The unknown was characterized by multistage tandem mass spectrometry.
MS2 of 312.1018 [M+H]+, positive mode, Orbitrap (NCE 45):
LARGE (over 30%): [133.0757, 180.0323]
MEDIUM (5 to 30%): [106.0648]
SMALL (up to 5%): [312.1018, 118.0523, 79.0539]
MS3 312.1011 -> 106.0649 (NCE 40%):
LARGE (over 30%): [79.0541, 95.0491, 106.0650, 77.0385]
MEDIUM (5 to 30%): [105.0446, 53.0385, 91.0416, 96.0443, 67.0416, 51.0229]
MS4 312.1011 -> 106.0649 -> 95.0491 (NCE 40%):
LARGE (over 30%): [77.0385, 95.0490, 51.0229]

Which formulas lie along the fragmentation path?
C16H15ClN5+ -(C9H7ClN4)-> C7H8N+
Assigned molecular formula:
C16H14ClN5
Tentative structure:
Clc1ccc2ncnc(N3C4CCC3c3cn[nH]c3C4)c2c1
